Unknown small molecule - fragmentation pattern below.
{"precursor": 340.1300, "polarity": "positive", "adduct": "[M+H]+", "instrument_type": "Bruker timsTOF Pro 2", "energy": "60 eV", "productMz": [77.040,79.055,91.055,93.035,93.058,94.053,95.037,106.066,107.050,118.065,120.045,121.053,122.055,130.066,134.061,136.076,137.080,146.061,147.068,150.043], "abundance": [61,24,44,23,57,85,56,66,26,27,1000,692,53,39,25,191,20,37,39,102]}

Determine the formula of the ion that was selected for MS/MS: C18H18N3O4+. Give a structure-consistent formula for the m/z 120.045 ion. C7H6NO+. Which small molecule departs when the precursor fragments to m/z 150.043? C11H12NO2. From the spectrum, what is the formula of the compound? C18H17N3O4. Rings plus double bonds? 12. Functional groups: lactam; methoxy; aniline nitrogen; benzene ring. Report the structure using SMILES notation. COc1ccccc1N1CCC(Nc2ccc3oc(=O)[nH]c3c2)C1=O.
